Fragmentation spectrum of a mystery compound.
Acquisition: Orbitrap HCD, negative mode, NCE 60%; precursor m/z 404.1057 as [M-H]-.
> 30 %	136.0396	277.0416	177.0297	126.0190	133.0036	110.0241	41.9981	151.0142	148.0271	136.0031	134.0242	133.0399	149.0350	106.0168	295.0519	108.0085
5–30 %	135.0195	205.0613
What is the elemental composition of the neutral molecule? C19H17F2N3O5. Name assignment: Cabotegravir. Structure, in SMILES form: CC1COC2Cn3cc(C(=O)NCc4ccc(F)cc4F)c(=O)c(O)c3C(=O)N12.
